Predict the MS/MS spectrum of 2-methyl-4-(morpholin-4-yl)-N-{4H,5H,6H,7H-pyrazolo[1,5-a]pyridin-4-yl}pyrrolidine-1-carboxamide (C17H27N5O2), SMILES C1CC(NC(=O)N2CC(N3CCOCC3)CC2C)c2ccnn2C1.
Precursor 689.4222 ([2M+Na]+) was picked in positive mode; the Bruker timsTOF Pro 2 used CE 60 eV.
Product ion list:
m/e,rel. int.
356.207,100
255.185,15
186.068,9
91.056,13
